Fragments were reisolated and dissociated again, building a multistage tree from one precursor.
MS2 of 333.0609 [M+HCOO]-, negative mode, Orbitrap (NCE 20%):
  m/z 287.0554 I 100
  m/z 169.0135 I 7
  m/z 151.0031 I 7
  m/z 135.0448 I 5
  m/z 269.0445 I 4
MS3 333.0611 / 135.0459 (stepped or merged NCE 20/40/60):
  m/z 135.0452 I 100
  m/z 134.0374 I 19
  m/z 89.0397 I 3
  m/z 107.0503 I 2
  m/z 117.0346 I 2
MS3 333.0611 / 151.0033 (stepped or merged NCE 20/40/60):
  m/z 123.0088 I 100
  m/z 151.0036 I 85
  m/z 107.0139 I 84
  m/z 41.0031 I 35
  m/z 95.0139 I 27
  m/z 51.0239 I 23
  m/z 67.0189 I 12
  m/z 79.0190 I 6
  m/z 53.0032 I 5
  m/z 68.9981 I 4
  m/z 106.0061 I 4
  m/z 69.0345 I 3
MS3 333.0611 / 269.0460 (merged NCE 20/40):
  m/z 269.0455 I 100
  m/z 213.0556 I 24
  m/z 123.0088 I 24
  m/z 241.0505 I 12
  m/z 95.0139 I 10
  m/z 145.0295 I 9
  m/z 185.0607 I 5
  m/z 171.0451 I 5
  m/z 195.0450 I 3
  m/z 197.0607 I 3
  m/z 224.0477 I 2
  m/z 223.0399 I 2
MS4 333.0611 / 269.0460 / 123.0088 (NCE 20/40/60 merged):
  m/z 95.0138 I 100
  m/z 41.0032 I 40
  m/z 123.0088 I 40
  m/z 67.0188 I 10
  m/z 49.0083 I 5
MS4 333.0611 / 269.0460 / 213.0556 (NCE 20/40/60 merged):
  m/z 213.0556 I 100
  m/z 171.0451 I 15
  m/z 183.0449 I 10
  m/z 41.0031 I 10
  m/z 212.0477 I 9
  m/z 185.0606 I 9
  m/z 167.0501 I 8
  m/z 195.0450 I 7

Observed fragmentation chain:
C16H13O8-, minus C8H6O6 gives C8H7O2-
C16H13O8-, minus C9H10O4 gives C7H3O4-
C16H13O8-, minus CH4O3 gives C15H9O5-, minus C9H6O2 gives C6H3O3-
C16H13O8-, minus CH4O3 gives C15H9O5-, minus C2O2 gives C13H9O3-
- Molecular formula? C15H12O6
- Natural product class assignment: Shikimates and Phenylpropanoids / Flavonoids / Flavanones
- State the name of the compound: Isookanin
- Assigned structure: c1cc(O)c(O)cc1C1CC(=O)c2ccc(O)c(O)c2O1
